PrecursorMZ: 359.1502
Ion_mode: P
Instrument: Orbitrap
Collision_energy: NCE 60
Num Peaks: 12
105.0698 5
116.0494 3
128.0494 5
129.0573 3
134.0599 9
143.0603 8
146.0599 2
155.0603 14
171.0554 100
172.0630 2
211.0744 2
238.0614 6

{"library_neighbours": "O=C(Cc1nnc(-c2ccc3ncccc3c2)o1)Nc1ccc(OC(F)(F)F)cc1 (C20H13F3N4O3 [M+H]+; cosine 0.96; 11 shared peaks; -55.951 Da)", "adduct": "[M+H]+", "candidate_formulas": "C21H18N4O2 (-0.1 ppm), C12H24ClFN4O5 (+2.8 ppm), C12H27ClN4O4S (-3.4 ppm); 40 CHNOPSFCl formulas within 5 ppm", "formula": "C21H18N4O2", "smiles": "c1ccccc1CCNC(=O)Cc1nnc(-c2ccc3ncccc3c2)o1"}
